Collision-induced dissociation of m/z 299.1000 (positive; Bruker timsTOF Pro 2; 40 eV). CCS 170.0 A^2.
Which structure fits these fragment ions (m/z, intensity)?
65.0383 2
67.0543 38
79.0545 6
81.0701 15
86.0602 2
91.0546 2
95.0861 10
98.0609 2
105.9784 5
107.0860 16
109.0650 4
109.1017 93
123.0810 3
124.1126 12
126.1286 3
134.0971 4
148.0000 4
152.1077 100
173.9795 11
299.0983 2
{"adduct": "[M+H]+", "formula": "C12H18N4OS2", "name": "N-[3-(methylsulfanyl)-1,2,4-thiadiazol-5-yl]-octahydro-1H-indole-1-carboxamide", "smiles": "CSc1nsc(NC(=O)N2CCC3CCCCC32)n1"}
